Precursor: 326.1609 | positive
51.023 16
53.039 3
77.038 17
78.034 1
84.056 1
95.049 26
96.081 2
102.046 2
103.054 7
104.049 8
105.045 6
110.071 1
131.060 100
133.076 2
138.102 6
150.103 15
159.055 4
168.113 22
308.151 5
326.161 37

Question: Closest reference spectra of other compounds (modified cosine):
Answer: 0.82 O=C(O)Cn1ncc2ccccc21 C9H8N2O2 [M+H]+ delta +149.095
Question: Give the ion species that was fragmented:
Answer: [M+H]+
Question: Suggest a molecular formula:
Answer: C17H19N5O2
Question: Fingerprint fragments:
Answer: 77.038 = phenyl
Question: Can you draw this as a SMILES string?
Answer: c1(NC(=O)Cc2ccc3cn[nH]c3c2)cc(C2CCOCC2)[nH]n1
Question: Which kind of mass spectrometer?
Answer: Orbitrap ID-X, MSn scans merged into one pseudo-MS2
Question: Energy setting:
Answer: NCE 20/40/45/60 merged
